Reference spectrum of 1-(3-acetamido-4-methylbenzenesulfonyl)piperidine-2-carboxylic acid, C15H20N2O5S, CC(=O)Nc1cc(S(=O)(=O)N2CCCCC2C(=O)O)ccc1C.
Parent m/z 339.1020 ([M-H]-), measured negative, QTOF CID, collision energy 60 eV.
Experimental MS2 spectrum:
148.077:100 C9H10NO-
106.067:54 C7H8N-
106.071:7 C4H12NS-
122.061:7
130.067:4 C9H8N-
63.963:3 O2S-
170.026:2
132.044:2 C8H6NO-
CCS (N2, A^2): 173.5
